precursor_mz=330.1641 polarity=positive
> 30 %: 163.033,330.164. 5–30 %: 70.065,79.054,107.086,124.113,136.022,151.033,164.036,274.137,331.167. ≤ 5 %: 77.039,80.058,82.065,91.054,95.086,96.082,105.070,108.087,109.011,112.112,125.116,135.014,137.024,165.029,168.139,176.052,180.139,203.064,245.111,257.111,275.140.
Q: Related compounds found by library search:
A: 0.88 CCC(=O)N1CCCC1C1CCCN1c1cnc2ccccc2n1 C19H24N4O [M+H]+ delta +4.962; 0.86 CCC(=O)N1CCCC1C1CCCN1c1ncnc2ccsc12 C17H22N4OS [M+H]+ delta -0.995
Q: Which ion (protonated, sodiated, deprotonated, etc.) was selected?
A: [M+H]+
Q: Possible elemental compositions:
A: C18H23N3OS (+1.9 ppm), C15H21F2N3O3 (+5.2 ppm), C13H23F4N3S (+5.9 ppm), C13H29FNO3PS (-6.6 ppm), C15H27N3OS2 (-8.3 ppm); 40 CHNOPSFCl formulas within 10 ppm
Q: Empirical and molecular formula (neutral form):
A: C18H23N3OS
Q: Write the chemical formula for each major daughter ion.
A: 274.137 C15H20N3S+, 163.033 C8H7N2S+, 151.033 C7H7N2S+, 136.022 C7H6NS+, 124.113 C8H14N+, 107.086 C8H11+, 79.054 C6H7+, 70.065 C4H8N+
Q: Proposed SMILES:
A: CCC(=O)N1CCCC1C1CCCN1c1nc2ccccc2s1
Q: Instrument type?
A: Bruker timsTOF Pro 2
Q: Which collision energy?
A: stepped 20/40/60 eV
Q: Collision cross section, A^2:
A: 171.5
